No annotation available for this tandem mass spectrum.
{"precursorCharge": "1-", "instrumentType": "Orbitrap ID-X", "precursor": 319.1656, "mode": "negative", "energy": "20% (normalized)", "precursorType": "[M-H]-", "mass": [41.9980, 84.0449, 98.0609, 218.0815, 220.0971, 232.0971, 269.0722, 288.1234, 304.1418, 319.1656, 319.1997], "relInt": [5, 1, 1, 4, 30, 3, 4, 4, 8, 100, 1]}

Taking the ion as [M-H]-, the neutral mass is 319.1656 + 1.0073 = 320.1729 Da.
12 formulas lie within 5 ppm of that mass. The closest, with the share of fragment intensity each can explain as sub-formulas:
C11H25N6O3P +0.9 ppm, 74%
C15H26F2N2OS -1.6 ppm, 94%
C17H24N2O4 -2.3 ppm, 94%
C10H21FN8O3 +2.5 ppm, 74%
Result: C17H24N2O4 (-2.3 ppm, RDBE 7). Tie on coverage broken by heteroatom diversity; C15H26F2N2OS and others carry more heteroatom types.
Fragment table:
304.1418 C16H20N2O4-, loss of a methyl radical (CH3)
288.1234 C16H18NO4-, loss of methylamine (CH5N)
232.0971 C13H14NO3-, loss of C4H9NO
220.0971 C12H14NO3-, loss of C5H9NO
218.0815 C12H12NO3-, loss of C5H11NO
41.9980 CNO-, loss of C16H23NO3; cyanate
Match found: C17H24N2O4 / C=CCc1cc(C(=O)NCCCC(=O)NC)cc(OC)c1OC
